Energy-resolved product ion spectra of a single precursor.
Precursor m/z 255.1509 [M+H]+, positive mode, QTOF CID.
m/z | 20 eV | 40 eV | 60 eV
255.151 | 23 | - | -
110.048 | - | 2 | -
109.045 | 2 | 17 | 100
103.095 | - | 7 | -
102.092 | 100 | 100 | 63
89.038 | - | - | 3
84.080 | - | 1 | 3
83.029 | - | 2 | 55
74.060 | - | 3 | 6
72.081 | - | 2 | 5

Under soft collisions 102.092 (C5H12NO+) leads; under hard collisions 109.045 (C7H6F+) leads.
FRAGMENTS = 109.045 C7H6F+; 102.092 C5H12NO+
FORMULA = C13H19FN2O2
SMILES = CCN(CCO)CC(=O)NCc1ccc(F)cc1
